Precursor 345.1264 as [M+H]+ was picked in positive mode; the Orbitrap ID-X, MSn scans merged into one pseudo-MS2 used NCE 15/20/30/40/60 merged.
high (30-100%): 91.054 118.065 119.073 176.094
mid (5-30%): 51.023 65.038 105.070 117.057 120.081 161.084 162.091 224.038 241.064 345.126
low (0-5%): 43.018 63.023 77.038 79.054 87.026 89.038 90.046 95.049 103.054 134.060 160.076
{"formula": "C18H20N2O3S", "fragments": "120.081 C8H10N+, 119.073 C8H9N+, 118.065 C8H8N+, 105.070 C8H9+, 91.054 C7H7+", "smiles": "CC(=O)N1CCc2cc(S(=O)(=O)NC(C)c3ccccc3)ccc21", "name": "1-acetyl-N-(1-phenylethyl)-5-indolinesulfonamide"}
